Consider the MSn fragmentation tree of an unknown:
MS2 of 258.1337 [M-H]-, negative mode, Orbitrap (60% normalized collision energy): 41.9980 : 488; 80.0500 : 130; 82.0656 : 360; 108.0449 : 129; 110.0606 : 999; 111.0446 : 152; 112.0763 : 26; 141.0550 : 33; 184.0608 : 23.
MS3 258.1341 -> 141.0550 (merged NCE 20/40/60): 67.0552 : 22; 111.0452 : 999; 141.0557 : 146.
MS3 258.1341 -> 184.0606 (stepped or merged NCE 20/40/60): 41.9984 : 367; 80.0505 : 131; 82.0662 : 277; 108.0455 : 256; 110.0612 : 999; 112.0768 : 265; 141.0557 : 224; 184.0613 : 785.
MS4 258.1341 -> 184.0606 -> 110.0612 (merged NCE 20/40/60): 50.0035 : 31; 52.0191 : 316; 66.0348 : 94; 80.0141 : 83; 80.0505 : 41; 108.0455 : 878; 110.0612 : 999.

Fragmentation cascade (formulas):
C12H20NO5- -(C5H11NO2)-> C7H9O3-
C12H20NO5- -(C4H10O)-> C8H10NO4- -(C2H2O3)-> C6H8NO-
formula: C12H21NO5
smiles: CC(C)(C)OC(=O)NC(C(=O)O)C1CCOCC1
